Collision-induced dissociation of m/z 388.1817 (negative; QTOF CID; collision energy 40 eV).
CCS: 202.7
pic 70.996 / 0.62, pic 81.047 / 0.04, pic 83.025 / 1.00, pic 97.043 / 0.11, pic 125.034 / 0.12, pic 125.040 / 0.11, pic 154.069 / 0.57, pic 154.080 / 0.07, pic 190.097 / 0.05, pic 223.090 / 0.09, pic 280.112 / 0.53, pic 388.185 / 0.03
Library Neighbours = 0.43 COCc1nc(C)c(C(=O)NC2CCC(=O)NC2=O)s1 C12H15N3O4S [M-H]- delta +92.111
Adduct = [M-H]-
Neutral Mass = 389.1885
Formula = C19H27N5O2S
Fragments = 280.112 C13H18N3O2S-, 154.069 C8H12NS-, 125.034 C5H5N2O2-
Groups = amide, pyrrolidine, pyrazole, thiazole
Smiles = CC(C)(C)c1nc(C)c(C(=O)N2CC(NC(C)=O)C(c3ccnn3C)C2)s1
